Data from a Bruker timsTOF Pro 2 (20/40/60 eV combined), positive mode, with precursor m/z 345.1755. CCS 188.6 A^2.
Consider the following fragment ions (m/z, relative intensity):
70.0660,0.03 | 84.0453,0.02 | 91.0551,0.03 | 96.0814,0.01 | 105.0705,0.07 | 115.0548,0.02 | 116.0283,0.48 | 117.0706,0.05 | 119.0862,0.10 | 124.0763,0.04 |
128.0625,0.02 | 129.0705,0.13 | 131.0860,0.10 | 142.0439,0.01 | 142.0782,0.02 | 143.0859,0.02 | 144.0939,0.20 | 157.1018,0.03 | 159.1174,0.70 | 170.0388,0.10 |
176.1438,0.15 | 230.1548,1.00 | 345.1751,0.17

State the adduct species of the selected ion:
[M+H]+
Neutral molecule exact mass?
344.1671
Ion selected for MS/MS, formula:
C18H25N4OS+
Formula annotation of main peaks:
230.1548 C15H20NO+; 176.1438 C12H18N+; 159.1174 C12H15+; 144.0939 C11H12+; 116.0283 C3H6N3S+
Composition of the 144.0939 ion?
C11H12+
The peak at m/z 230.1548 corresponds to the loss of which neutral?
C3H5N3S
What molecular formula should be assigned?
C18H24N4OS
What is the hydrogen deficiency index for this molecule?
9
List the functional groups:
amide, thioether, benzene ring, pyrrolidine
Identify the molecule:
1-[2-(3,5-dimethylphenyl)pyrrolidin-1-yl]-3-[(5-methyl-4H-1,2,4-triazol-3-yl)sulfanyl]propan-1-one
Molecular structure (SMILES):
Cc1cc(C)cc(C2CCCN2C(=O)CCSc2nnc(C)[nH]2)c1
